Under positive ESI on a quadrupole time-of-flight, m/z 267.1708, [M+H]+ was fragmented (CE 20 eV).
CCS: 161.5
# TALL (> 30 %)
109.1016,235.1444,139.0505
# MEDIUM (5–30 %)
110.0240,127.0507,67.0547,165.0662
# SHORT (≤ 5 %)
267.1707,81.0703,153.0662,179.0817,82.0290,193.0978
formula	C14H22N2O3
name	5-[2-(methoxymethyl)-2-propylpyrrolidine-1-carbonyl]-3-methyl-1,2-oxazole
smiles	C(OC)C1(CCC)CCCN1C(=O)c1cc(C)no1
